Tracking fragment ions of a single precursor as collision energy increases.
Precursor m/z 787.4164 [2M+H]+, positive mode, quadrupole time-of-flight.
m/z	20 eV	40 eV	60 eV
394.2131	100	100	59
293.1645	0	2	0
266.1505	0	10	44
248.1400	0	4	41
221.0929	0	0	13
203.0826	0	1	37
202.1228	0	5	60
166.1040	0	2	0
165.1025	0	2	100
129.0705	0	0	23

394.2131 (C23H28N3O3+) rules the low-energy spectrum, and 165.1025 (C9H13N2O+) rules the high-energy one.
What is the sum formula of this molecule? C23H27N3O3
Identify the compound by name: 3-(2-{2,3-dihydrospiro[indene-1,2'-morpholin]-4'-yl}acetamido)-N,N-dimethylbenzamide
Structure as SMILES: CN(C)C(=O)c1cccc(NC(=O)CN2CCOC3(CCc4ccccc43)C2)c1
